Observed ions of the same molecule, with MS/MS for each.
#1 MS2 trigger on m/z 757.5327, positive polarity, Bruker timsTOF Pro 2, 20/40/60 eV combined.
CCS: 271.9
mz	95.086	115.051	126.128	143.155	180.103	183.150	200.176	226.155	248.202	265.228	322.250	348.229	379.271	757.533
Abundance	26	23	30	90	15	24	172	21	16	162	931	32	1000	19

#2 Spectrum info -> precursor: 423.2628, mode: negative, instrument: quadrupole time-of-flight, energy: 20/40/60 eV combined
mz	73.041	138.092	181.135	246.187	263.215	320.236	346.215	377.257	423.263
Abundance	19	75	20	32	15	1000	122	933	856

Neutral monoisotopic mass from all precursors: 378.2627 from 757.5327 as [2M+H]+; 378.2646 from 423.2628 as [M+HCOO]-.
FORMULA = C20H34N4O3
FRAGMENTS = from the [2M+H]+ precursor, 379.271 C20H35N4O3+, 322.250 C18H32N3O2+, 265.228 C16H29N2O+, 200.176 C10H22N3O+, 143.155 C8H19N2+
SMILES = N(C)C(=O)NCC(=O)NCC1CCC(CNC(=O)C2CCC3CC3C2)CC1
